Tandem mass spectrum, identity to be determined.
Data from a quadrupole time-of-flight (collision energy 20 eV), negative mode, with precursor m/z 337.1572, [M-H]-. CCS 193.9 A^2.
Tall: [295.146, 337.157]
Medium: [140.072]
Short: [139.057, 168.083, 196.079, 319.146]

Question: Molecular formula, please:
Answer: C17H23FN2O4
Question: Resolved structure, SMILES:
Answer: CCOc1ccc(CNC(=O)C2(O)CCCN(C(C)=O)C2)cc1F
